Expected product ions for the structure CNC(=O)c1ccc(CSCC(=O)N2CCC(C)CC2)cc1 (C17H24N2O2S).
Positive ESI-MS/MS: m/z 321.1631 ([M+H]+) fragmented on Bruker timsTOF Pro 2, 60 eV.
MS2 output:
m/z=77.0388; h=73; label=C6H5+ | m/z=90.0467; h=101; label=C7H6+ | m/z=91.0541; h=80; label=C7H7+ | m/z=107.0497; h=68; label=C7H7O+ | m/z=118.0417; h=70; label=C8H6O+ | m/z=120.0810; h=999; label=C8H10N+ | m/z=121.0113; h=200; label=C7H5S+ | m/z=149.0065; h=108; label=C8H5OS+
